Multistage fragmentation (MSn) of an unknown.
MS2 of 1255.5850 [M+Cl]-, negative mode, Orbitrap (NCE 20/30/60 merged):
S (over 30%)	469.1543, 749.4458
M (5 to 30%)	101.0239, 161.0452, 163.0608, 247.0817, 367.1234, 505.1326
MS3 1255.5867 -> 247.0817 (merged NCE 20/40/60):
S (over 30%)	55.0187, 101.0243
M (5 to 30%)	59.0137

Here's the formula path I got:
C59H96ClO26- -(C49H81ClO19)-> C10H15O7-
- Formula: C59H96O26
- Write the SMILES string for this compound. C=C(C)C1CCC2(C(=O)OC3OC(COC4OC(CO)C(OC5OC(C)C(O)C(O)C5O)C(O)C4O)C(O)C(O)C3O)CCC3(C)C(CCC4C5(C)CCC(OC6OCC(O)C(O)C6OC6OC(C)C(O)C(O)C6O)C(C)(CO)C5CCC43C)C12
- Best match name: Anemoside B4
